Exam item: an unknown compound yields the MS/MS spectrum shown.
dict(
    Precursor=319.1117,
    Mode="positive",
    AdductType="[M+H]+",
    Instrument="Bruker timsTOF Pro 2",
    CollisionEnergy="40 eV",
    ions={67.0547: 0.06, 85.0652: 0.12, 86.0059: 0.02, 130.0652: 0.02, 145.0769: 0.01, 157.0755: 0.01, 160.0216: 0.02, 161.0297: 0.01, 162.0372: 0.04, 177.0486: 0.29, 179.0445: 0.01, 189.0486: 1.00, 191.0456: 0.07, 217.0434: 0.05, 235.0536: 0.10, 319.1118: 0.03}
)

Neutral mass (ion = [M+H]+): 319.1117 - 1.0073 = 318.1044 Da.
10 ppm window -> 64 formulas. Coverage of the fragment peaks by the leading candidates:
C10H17F3N2O6 +1.7 ppm, 94%
C16H18N2O3S +1.9 ppm, 100%
C13H17ClF2N4O -4.6 ppm, 95%
C10H19N6O2PS +5.2 ppm, 100%
C13H16F2N2O5 +5.3 ppm, 96%
Tie-break: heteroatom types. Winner C16H18N2O3S (+1.9 ppm, RDBE 9); runner-up C10H19N6O2PS needs more element kinds.
Breaking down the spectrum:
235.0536 C11H11N2O2S+, loss of C5H8O
217.0434 C11H9N2OS+, loss of C5H10O2
189.0486 C10H9N2S+, loss of C6H10O3
177.0486 C9H9N2S+, loss of C7H10O3
162.0372 C9H8NS+, loss of C7H11NO3
85.0652 C5H9O+, loss of C11H10N2O2S
67.0547 C5H7+, loss of C11H12N2O3S
Rough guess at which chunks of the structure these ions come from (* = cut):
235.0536 *OCC(=O)Nc1cc(-c2ccccc2)ns1
217.0434 *CC(=O)Nc1cc(-c2ccccc2)ns1
177.0486 *Nc1cc(-c2ccccc2)ns1
162.0372 *c1cc(-c2ccccc2)ns1
Identified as 2-[(oxolan-2-yl)methoxy]-N-(3-phenyl-1,2-thiazol-5-yl)acetamide (C16H18N2O3S); SMILES: O=C(COCC1CCCO1)Nc1cc(-c2ccccc2)ns1
